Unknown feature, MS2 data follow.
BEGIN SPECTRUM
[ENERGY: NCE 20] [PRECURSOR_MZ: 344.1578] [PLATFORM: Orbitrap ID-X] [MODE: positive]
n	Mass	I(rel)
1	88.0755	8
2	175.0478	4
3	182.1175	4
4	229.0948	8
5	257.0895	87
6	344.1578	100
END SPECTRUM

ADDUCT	[M+H]+
NEUTRAL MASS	343.1508
FORMULA	C16H20F3N3O2
GROUPS	amide; pyridine; piperidine; morpholine; trifluoromethyl
NAME	4-{1-[3-(trifluoromethyl)pyridin-2-yl]piperidine-4-carbonyl}morpholine
SMILES	O=C(C1CCN(c2ncccc2C(F)(F)F)CC1)N1CCOCC1
